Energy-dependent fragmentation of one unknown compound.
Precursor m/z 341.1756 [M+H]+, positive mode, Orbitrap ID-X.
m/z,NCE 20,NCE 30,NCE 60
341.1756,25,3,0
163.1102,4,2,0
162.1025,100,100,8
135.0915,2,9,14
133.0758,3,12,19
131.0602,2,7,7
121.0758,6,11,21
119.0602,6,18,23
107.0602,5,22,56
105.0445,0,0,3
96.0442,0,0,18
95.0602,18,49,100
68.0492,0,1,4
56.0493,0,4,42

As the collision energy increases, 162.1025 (C9H12N3+) gives way to 95.0602 (C5H7N2+) as the dominant ion.
Formula	C22H20N4
Smiles	c1ccc(N2CCN(N=C3c4ccccc4-c4ccccc43)CC2)nc1
